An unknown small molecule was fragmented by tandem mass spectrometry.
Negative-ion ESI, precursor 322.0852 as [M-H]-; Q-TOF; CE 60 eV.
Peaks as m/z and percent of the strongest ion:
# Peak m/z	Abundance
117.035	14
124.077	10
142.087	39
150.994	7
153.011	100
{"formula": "C16H18ClNO4", "smiles": "O=C(O)C1CCC(NC(=O)C2Cc3cc(Cl)ccc3O2)CC1"}
